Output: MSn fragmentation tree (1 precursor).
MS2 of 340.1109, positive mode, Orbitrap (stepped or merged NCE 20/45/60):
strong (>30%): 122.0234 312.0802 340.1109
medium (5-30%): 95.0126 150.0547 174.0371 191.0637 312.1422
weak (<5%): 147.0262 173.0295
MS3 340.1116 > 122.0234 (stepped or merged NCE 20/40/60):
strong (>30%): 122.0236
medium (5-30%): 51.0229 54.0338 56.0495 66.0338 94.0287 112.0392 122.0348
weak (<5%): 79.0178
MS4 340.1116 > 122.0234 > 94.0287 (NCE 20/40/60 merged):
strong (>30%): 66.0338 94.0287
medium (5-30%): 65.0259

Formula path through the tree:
C18H18N3O2S+ -(C12H14N2S)-> C6H4NO2+ -(CO)-> C5H4NO+
Q: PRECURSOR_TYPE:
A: [M+H]+
Q: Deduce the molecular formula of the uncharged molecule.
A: C18H17N3O2S
Q: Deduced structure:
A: CCOc1ccc(C(=O)NCc2cncc(-c3cccs3)c2)cn1
